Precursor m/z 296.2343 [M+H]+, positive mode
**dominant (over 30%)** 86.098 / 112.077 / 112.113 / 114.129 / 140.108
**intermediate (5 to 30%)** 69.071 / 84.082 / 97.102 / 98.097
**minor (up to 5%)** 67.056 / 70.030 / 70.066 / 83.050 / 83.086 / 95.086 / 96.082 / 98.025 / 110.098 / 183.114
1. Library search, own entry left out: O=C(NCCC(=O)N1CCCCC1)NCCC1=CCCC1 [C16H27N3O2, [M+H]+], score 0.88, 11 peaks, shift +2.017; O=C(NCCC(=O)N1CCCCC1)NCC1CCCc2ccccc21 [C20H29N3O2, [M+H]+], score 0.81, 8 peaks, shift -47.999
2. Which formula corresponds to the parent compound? C16H29N3O2
3. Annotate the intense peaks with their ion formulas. 140.108 C8H14NO+, 114.129 C7H16N+, 112.113 C7H14N+, 112.077 C6H10NO+, 86.098 C5H12N+
4. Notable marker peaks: 84.082 = tetrahydropyridinium (piperidine type)
5. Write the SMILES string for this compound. C1C(C)CC(C)CN1C(=O)NCCC(=O)N1CCCCC1
6. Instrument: Bruker timsTOF Pro 2
7. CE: 60 eV
8. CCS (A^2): 178.1
